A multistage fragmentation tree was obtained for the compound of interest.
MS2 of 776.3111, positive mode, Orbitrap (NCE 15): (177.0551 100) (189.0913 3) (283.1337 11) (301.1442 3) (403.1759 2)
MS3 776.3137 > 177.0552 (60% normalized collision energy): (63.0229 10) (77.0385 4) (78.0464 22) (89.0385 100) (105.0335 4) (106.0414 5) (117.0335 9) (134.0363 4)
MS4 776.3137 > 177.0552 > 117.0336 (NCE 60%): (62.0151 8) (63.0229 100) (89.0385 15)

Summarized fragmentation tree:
C38H50NO16+ -(C28H41NO13)-> C10H9O3+ -(C2H4O2)-> C8H5O+
ADDUCT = [M+NH4]+
FORMULA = C38H46O16
SMILES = C(C)(=O)OC1C(OC(C)=O)CC(OC(=O)C=Cc2ccc(OC3OC(CO)C(O)C(O)C3O)c(OC)c2)C2CCC3C(=O)OC(c4ccoc4)CC3(C)C21
